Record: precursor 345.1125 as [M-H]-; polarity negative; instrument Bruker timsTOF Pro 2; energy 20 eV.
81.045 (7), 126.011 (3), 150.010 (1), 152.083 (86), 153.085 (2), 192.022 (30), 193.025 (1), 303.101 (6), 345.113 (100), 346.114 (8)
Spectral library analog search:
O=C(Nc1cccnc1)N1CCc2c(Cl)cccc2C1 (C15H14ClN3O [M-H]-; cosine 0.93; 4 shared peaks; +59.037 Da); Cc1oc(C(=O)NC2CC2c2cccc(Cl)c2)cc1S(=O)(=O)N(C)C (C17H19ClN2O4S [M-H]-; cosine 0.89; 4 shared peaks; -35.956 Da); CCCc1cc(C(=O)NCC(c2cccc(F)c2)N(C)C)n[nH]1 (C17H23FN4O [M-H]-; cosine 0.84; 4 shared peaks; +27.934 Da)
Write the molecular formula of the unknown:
C17H19ClN4O2
Formula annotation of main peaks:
303.101 C15H16ClN4O-, 192.022 C10H7ClNO-, 152.083 C7H10N3O-, 81.045 C4H5N2-
SMILES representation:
Cn1cc(CCC(=O)NC2CC(=O)N(c3ccccc3Cl)C2)cn1
